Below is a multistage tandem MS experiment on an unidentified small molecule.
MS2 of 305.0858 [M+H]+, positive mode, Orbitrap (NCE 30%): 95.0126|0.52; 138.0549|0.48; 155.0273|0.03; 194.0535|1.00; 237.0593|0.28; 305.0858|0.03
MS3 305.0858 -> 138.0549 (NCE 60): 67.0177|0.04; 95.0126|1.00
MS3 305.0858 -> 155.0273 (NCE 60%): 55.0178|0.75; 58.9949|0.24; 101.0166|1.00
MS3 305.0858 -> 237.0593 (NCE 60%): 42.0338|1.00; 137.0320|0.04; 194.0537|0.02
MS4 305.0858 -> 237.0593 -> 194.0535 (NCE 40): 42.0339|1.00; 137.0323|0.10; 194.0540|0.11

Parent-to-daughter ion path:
C11H12F3N4O3+ -(C4H4F3N3O)-> C7H8NO2+
C11H12F3N4O3+ -(C4H4O)-> C7H8F3N4O2+ -(CHNO)-> C6H7F3N3O+
- Proposed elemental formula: C11H11F3N4O3
- Structure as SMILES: Cn1c(C(F)(F)F)nn(CCNC(=O)c2ccco2)c1=O
